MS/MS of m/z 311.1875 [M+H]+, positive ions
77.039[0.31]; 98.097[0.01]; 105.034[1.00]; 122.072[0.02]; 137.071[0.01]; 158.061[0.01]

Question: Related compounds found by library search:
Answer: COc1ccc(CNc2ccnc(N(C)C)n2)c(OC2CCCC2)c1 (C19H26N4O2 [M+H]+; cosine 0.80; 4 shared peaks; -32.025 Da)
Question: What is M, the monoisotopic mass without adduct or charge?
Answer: 310.1794
Question: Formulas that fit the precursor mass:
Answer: C18H22N4O (+2.8 ppm), C14H28ClFN2O2 (-6.8 ppm), C17H26O5 (+7.1 ppm), C15H26N4OS (-8.1 ppm); 23 CHNOPSFCl formulas within 10 ppm
Question: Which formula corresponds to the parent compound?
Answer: C18H22N4O
Question: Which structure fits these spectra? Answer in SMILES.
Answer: Cc1cnc(NCC2CCN(C(=O)c3ccccc3)CC2)nc1
Question: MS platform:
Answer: Bruker timsTOF Pro 2
Question: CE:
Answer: 40 eV
Question: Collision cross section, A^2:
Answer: 174.1
